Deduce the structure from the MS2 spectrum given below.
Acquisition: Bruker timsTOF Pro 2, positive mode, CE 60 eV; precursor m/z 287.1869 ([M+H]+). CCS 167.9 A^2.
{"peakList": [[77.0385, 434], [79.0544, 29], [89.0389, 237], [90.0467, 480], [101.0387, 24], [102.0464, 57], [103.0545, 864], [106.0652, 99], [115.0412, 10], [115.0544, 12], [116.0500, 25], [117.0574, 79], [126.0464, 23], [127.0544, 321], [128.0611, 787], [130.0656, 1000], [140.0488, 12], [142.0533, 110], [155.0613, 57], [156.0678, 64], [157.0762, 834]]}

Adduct [M+H]+ -> M = 287.1869 - 1.0073 = 286.1796 Da
How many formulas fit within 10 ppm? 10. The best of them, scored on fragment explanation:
C16H22N4O +0.9 ppm, 86%
C13H23FN4O2 -3.1 ppm, 39%
C14H27N2O2P -4.9 ppm, 22%
C9H19FN10 +6.3 ppm, 81%
best_formula=C16H22N4O ppm_error=+0.9 rdbe=8
The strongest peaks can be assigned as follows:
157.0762 C10H9N2+, loss of C6H14N2O
142.0533 C9H6N2+, loss of C7H17N2O
130.0656 C9H8N+, loss of C7H15N3O
128.0611 C10H8+, loss of C6H15N4O
127.0544 C10H7+, loss of C6H16N4O
103.0545 C8H7+, loss of C8H16N4O
90.0467 C7H6+, loss of C9H17N4O
89.0389 C7H5+, loss of C9H18N4O
77.0385 C6H5+, loss of C10H18N4O; phenyl
The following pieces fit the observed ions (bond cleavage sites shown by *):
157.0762 *Cc1ccc(-n2cccn2)cc1
142.0533 *c1ccc(-n2cccn2)cc1
90.0467 *Cc1ccc(*)cc1
89.0389 *Cc1ccc(*)cc1
Formula C16H22N4O - structure c1ccnn1-c1ccc(CNCC2CN(C)CCO2)cc1.
